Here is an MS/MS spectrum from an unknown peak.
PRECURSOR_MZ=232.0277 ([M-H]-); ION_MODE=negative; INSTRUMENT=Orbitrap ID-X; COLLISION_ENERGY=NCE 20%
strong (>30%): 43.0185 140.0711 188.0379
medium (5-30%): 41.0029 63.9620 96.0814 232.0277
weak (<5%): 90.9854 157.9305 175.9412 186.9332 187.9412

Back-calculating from [M-H]-, 232.0277 + 1.0073 yields a neutral mass of 233.0350 Da.
A 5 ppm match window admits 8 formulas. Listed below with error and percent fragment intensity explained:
C9H4FN5O2 +0.3 ppm, 45%
C10H8N3O2P -1.9 ppm, 45%
C6H13F2NO2S2 -2.6 ppm, 57%
C8H11NO5S -3.5 ppm, 97%
The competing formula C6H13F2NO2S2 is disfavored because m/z 140.0711, explained by C8H11NO5S as C7H10NO2-, is not a subformula ion of it.
Since C8H11NO5S explains more fragment intensity than any rival, it was chosen (-3.5 ppm, RDBE 4).
Breaking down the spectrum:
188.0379 C7H10NO3S-, loss of carbon dioxide (CO2)
140.0711 C7H10NO2-, loss of CO3S
96.0814 C6H10N-, loss of C2O5S
63.9620 O2S-, loss of C8H10NO3
43.0185 C2H3O-, loss of C6H7NO4S
Substructures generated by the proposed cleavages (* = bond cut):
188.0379 *C1N2C(=O)CC2S(=O)(=O)C1(C)C
Chemical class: Organic acids and derivatives > Carboxylic acids and derivatives > Amino acids, peptides, and analogues
Answer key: Sulbactam (C8H11NO5S); SMILES CC1(C)C(C(=O)O)N2C(=O)CC2S1(=O)=O
Without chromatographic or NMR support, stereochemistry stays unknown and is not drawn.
